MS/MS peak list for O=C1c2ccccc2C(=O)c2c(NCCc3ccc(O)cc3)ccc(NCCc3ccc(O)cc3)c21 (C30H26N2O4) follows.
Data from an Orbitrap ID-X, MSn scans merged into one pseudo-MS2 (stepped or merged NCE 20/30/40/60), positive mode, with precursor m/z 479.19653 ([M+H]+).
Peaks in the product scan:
51.02297:232 77.03855:303 91.05426:217 93.06986:256 95.04915:332 103.05419:235 121.06479:999 251.08285:112
